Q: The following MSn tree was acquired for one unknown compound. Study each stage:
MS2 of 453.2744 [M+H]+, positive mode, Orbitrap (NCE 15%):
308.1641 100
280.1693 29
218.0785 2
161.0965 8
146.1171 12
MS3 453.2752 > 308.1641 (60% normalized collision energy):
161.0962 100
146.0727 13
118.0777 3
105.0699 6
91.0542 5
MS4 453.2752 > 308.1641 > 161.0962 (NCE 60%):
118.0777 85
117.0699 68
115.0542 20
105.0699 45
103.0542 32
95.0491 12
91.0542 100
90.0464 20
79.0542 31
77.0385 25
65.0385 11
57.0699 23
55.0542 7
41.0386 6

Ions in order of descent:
C27H37N2O4+ -(C7H15NO2)-> C20H22NO2+ -(C9H9NO)-> C11H13O+
- What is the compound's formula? C27H36N2O4
- Candidate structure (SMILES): COC(=O)C(CC(C)C)NC(=O)C(Cc1ccccc1)NC(=O)c1ccc(C(C)(C)C)cc1
- What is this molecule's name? methyl N-((4-tert-butylphenyl)carbonyl)phenylalanylleucinate
